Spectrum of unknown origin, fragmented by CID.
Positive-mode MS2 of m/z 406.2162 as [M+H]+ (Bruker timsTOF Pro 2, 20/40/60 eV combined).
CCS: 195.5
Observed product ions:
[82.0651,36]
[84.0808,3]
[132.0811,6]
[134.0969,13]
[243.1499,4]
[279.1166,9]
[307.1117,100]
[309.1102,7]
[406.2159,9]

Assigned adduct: [M+H]+. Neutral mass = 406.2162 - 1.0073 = 405.2089 Da.
Of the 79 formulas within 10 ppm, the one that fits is C21H31N3O3S (+0.8 ppm, RDBE 8).
Consistent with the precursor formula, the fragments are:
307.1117 C15H19N2O3S+, loss of C6H13N
279.1166 C14H19N2O2S+, loss of C7H13NO
243.1499 C15H19N2O+, loss of C6H13NO2S
134.0969 C9H12N+, loss of C12H20N2O3S
132.0811 C9H10N+, loss of C12H22N2O3S
82.0651 C5H8N+, loss of C16H24N2O3S
Spectrum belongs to 2-{1-[(4-methylpiperidin-1-yl)sulfonyl]piperidine-4-carbonyl}-1,2,3,4-tetrahydroisoquinoline (C21H31N3O3S); structure given as CC1CCN(S(=O)(=O)N2CCC(C(=O)N3CCc4ccccc4C3)CC2)CC1.
